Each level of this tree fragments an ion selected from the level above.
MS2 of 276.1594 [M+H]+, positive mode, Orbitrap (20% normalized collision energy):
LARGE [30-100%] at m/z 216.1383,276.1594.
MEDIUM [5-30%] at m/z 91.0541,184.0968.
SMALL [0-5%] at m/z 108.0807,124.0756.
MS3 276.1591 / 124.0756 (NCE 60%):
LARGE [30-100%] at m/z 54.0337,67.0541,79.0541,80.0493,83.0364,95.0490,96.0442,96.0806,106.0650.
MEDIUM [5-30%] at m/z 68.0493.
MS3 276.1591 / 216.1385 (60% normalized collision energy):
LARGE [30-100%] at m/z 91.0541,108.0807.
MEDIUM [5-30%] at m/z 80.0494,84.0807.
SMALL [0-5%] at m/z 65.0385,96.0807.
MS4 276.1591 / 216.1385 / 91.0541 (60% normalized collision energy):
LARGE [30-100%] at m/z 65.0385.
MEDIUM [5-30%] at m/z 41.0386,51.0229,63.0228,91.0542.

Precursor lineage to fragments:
C16H22NO3+, minus C9H12O2 gives C7H10NO+
C16H22NO3+, minus C2H4O2 gives C14H18NO+, minus C7H11NO gives C7H7+
- Neutral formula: C16H21NO3
- Deduced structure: COC(=O)C12CCCN1CC(OCc1ccccc1)C2
